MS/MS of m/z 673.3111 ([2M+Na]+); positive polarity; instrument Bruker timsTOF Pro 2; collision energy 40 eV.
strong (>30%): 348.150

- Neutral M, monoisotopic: 325.1602
- Chemical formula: C16H21F2N3O2
- Molecular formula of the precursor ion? C32H42F4N6NaO4+
